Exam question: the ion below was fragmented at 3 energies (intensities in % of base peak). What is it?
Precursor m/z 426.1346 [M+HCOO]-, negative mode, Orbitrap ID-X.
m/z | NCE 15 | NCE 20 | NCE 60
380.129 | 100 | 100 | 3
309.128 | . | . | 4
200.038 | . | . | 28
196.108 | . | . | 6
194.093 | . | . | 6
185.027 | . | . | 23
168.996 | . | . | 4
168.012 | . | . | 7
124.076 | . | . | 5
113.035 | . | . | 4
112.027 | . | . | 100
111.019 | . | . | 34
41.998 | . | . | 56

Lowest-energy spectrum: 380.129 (C17H22N3O5S-) on top. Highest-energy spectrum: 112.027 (C4H4N2O2-) on top.
1. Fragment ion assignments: 380.129 C17H22N3O5S-, 200.038 C8H10NO3S-, 185.027 C8H9O3S-, 112.027 C4H4N2O2-, 111.019 C4H3N2O2-, 41.998 CNO-
2. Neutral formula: C17H23N3O5S
3. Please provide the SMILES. c1cccc(COC)c1S(=O)(=O)N1CCC(C2(C)NC(=O)NC2=O)CC1
